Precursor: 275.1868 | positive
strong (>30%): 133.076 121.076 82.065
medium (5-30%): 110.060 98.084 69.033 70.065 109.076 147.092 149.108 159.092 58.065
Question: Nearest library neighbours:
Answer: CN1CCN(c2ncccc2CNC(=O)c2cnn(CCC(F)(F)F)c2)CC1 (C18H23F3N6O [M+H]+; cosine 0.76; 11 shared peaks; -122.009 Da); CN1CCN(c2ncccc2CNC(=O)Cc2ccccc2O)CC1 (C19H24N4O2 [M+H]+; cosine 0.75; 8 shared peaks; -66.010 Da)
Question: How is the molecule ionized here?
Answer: [M+H]+
Question: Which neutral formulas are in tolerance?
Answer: C15H22N4O (+0.6 ppm), C15H30S2 (+2.3 ppm), C12H23FN4O2 (-3.6 ppm)
Question: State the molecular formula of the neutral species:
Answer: C15H22N4O
Question: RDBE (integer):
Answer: 7
Question: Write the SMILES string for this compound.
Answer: CN1CCN(c2ncccc2CNC(=O)C2CC2)CC1
Question: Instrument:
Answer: Orbitrap ID-X
Question: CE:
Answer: NCE 60
